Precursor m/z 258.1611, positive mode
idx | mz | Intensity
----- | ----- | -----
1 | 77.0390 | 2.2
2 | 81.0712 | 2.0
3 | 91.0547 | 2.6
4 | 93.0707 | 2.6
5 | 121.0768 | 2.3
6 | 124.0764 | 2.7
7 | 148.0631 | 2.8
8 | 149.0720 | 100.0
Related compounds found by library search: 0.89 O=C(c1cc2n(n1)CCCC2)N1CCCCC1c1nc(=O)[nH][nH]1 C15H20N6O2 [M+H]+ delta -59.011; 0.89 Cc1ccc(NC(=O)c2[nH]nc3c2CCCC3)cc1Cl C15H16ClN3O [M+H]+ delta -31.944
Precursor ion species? [M+H-NH3]+
Which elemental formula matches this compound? C15H22N4O
Structure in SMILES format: Cc1cc(NC(=O)N2CC(N)C3(CCC3)C2)c(C)cn1
MS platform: Bruker timsTOF Pro 2
Collision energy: 40 eV
Collision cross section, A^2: 166.0
